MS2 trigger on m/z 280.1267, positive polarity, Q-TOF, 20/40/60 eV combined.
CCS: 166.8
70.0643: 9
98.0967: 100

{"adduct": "[M+H]+", "candidate_formulas": "C14H15F2N3O (+4.0 ppm), C11H22ClN3OS (+7.9 ppm), C11H19F2N3OS (-8.1 ppm), C10H22N3O2PS (+8.6 ppm); 19 CHNOPSFCl formulas within 10 ppm", "formula": "C14H15F2N3O", "smiles": "CN1CCCCC1c1nc(-c2ccc(F)c(F)c2)no1"}
